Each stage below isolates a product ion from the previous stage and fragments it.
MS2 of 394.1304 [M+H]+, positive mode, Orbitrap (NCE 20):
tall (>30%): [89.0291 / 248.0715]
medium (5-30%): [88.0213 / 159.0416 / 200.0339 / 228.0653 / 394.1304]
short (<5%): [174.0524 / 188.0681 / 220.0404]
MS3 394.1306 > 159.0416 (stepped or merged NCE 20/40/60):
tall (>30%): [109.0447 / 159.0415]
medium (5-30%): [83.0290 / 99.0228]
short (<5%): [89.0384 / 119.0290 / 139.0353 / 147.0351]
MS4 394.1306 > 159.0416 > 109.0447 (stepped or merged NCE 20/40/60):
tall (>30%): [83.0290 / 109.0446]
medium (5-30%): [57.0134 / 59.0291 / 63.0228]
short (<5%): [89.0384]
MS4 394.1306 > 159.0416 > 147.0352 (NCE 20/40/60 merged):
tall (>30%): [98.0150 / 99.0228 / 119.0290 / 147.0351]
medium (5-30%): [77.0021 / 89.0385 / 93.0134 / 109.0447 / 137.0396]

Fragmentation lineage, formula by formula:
C18H19F3N5S+ -(C10H13N5S)-> C8H6F3+ -(CF2)-> C7H6F+
FORMULA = C18H18F3N5S
SMILES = FC(F)(F)c1ccccc1CNCCCSc1nnnn1-c1ccccc1
